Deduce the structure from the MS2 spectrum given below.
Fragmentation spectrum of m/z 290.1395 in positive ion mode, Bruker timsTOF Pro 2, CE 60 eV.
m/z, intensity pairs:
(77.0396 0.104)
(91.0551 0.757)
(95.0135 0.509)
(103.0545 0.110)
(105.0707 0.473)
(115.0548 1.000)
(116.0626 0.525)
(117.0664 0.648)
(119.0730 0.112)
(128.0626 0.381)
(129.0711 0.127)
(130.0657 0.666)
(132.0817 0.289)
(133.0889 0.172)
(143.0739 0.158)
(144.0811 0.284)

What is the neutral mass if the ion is [M+H]+? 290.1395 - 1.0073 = 289.1322 Da.
The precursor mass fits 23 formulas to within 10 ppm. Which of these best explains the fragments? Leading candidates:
C17H15N5 -1.8 ppm, 82%
C16H19NO4 +2.8 ppm, 90%
C14H16FN5O -5.8 ppm, 82%
C17H20FNS +7.5 ppm, 82%
C16H20ClN3 -8.1 ppm, 82%
m/z 95.0135 fits C5H3O2+ from C16H19NO4 but has no sub-formula in C17H15N5.
Fragment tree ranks C16H19NO4 first (+2.8 ppm, RDBE 8).
Fragment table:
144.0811 C10H10N+, loss of C6H10O4
132.0817 C9H10N+, loss of C7H10O4
130.0657 C9H8N+, loss of C7H12O4
128.0626 C10H8+, loss of C6H12NO4
116.0626 C9H8+, loss of C7H12NO4
115.0548 C9H7+, loss of C7H13NO4
105.0707 C8H9+, loss of C8H11NO4
95.0135 C5H3O2+, loss of C11H17NO2
91.0551 C7H7+, loss of C9H13NO4; benzyl/tropylium
Structural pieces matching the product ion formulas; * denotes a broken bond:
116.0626 *CC(*)c1ccccc1C
115.0548 *CC(*)c1ccccc1C
105.0707 *C(*)c1ccccc1C
95.0135 *C(=O)C1(C(*)=O)CC1
Identification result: 1-[2-(2-methylphenyl)morpholine-4-carbonyl]cyclopropane-1-carboxylic acid (C16H19NO4) with SMILES Cc1ccccc1C1CN(C(=O)C2(C(=O)O)CC2)CCO1.
